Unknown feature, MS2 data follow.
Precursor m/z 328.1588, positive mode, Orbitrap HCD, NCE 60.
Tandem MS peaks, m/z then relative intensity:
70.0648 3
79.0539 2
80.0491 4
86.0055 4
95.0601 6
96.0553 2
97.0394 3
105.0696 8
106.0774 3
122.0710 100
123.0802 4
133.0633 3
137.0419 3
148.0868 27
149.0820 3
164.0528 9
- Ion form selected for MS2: [M+H]+
- So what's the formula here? C17H21N5S
- SMILES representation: c1c(C)cc(C)cc1NC(=S)N1CCN(c2ncccn2)CC1
- Known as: N-(3,5-dimethylphenyl)-4-(2-pyrimidinyl)-1-piperazinecarbothioamide
